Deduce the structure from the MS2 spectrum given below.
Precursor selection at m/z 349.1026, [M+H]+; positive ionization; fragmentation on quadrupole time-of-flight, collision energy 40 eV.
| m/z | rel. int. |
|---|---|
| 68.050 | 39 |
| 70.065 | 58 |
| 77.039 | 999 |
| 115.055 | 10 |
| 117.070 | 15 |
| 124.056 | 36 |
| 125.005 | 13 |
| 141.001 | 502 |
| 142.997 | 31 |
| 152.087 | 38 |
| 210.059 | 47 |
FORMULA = C17H17FN2O3S
SMILES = c1ccc(NC(=O)CN(CC=C)S(=O)(=O)c2ccccc2)cc1F
